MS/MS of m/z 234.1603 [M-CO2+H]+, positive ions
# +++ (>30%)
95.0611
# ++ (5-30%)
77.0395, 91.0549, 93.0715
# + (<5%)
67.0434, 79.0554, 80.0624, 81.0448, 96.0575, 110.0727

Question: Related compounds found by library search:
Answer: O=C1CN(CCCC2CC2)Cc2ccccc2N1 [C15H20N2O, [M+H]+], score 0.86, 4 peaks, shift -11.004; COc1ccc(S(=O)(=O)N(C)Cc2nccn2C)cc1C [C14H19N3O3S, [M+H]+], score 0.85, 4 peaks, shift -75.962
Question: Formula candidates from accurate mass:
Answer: C14H19N3O3 (+0.8 ppm), C8H20N7O2P (+4.5 ppm), C13H24ClNO3 (-5.8 ppm); 12 CHNOPSFCl formulas within 10 ppm
Question: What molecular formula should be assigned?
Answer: C14H19N3O3
Question: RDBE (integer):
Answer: 7
Question: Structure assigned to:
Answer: 2-[(cyclohept-4-en-1-yl)formamido]-2-(1-methyl-1H-pyrazol-5-yl)acetic acid
Question: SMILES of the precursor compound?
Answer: Cn1nccc1C(NC(=O)C1CCC=CCC1)C(=O)O
Question: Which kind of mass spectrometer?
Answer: Bruker timsTOF Pro 2
Question: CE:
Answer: 60 eV
Question: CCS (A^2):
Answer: 158.1
